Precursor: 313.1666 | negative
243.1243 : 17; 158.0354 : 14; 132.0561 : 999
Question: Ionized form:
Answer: [M-H]-
Question: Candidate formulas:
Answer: C14H26ClF3N2 (+0.7 ppm), C17H22N4O2 (-1.3 ppm), C10H19FN10O (+3.6 ppm); 16 CHNOPSFCl formulas within 5 ppm
Question: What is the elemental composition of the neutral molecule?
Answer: C17H22N4O2
Question: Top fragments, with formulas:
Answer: 132.0561 C7H6N3-
Question: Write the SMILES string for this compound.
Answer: CCCC(=O)N1CCCCC1C(=O)Nc1nc2ccccc2[nH]1
Question: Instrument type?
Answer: Orbitrap ID-X
Question: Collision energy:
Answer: NCE 60%
